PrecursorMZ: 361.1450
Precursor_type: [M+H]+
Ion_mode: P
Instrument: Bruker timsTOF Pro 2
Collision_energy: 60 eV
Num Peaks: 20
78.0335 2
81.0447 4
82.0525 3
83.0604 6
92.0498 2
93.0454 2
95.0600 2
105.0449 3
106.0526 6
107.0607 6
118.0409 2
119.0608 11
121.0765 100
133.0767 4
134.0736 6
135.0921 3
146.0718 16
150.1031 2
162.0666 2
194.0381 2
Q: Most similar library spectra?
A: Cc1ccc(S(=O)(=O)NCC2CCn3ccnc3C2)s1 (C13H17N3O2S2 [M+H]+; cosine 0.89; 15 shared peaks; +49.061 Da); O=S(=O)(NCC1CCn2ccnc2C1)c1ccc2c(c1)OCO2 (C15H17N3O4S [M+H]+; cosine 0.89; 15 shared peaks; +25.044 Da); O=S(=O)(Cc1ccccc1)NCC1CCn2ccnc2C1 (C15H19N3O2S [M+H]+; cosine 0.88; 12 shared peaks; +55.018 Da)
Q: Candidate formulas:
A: C16H20N6O2S (+2.4 ppm), C14H22FN4O4P (+4.0 ppm), C12H26ClFN4O3S (-5.8 ppm); 90 CHNOPSFCl formulas within 10 ppm
Q: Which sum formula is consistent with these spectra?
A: C16H20N6O2S
Q: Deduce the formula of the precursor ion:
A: C16H21N6O2S+
Q: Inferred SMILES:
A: Cc1nn(C)c2ncc(S(=O)(=O)NCC3CCn4ccnc4C3)cc12
Q: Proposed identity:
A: N-({5H,6H,7H,8H-imidazo[1,2-a]pyridin-7-yl}methyl)-1,3-dimethyl-1H-pyrazolo[3,4-b]pyridine-5-sulfonamide
